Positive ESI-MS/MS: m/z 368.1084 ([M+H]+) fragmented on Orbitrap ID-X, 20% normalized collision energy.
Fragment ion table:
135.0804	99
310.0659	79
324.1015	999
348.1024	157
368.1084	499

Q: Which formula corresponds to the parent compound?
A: C17H14BF4NO3
Q: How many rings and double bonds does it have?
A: 10
Q: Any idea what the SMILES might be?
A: CC1(C)OB(O)c2cc(NC(=O)c3ccc(F)cc3C(F)(F)F)ccc21
Q: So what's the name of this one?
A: Acoziborole
